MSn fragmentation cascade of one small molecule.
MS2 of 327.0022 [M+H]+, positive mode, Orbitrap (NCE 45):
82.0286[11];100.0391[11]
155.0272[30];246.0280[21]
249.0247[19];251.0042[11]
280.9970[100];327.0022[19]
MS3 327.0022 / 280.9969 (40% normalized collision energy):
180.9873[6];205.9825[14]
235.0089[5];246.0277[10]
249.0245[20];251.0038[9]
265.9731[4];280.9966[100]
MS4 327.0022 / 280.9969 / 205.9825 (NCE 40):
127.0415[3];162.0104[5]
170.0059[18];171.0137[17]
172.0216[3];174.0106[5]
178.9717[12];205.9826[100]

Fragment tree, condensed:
C13H12ClN2O2S2+, minus CH2O2 gives C12H10ClN2S2+, minus C2H5NS gives C10H5ClNS+
formula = C13H11ClN2O2S2
smiles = CSc1ncc(CC(=O)O)c(Sc2ccc(Cl)cc2)n1
